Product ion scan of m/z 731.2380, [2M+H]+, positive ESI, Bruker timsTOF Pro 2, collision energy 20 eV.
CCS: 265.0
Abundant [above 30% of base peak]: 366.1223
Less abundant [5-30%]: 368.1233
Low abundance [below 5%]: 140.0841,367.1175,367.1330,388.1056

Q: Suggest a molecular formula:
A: C15H19N5O4S
Q: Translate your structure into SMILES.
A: Cn1c(=O)n(C)c2cc(S(=O)(=O)N3CCN4C(=O)NCC4C3)ccc21
Q: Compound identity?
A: 1,3-dimethyl-5-({3-oxo-octahydroimidazo[1,5-a]pyrazin-7-yl}sulfonyl)-2,3-dihydro-1H-1,3-benzodiazol-2-one
